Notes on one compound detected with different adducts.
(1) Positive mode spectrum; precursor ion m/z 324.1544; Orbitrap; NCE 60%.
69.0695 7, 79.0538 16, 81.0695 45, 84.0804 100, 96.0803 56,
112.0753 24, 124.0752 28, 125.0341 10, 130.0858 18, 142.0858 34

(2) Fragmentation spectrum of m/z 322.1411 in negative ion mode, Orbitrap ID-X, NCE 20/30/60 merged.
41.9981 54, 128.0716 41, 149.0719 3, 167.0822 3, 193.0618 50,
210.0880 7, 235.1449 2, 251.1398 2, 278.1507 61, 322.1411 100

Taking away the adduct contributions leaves 323.1471 from 324.1544 as [M+H]+; 323.1484 from 322.1411 as [M-H]-.
Provide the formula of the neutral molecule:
C15H21N3O5
Determine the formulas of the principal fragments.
from the [M-H]- precursor, 278.1507 C14H20N3O3-, 210.0880 C9H12N3O3-, 193.0618 C9H9N2O3-, 128.0716 C6H10NO2-, 41.9981 CNO-
Structure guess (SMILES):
CC1(C(=O)O)CCN(C(=O)C2CCC3(CC2)NC(=O)NC3=O)C1
